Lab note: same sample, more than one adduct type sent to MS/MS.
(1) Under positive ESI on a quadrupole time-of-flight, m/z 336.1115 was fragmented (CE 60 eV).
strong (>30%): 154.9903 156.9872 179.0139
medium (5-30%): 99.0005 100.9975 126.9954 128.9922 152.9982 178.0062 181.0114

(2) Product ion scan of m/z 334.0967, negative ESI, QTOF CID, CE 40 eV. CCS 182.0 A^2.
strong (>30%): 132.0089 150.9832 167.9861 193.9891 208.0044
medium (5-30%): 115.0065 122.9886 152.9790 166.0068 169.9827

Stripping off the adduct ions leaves 335.1042 from 336.1115 as [M+H]+, 335.1040 from 334.0967 as [M-H]-.
{"formula": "C16H18ClN3O3", "fragments": "from the [M-H]- precursor, 193.9891 C8H3ClN2O2-", "smiles": "O=C(Cc1noc(-c2ccc(O)c(Cl)c2)n1)NC1CCCCC1"}
